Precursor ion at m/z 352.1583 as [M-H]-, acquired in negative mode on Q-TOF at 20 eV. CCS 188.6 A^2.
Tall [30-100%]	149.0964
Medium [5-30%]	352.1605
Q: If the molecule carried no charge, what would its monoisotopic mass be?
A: 353.1661
Q: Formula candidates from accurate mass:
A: C21H24ClN3 (-0.8 ppm), C18H27NO4S (-1.4 ppm), C18H25ClFN3O (-4.1 ppm), C16H26F3NO2S (+5.5 ppm); 46 CHNOPSFCl formulas within 10 ppm
Q: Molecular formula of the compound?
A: C18H27NO4S
Q: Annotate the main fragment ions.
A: 149.0964 C10H13O-
Q: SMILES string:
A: CC(C)(C)c1cccc(OCCNC(=O)C2CCS(=O)(=O)CC2)c1
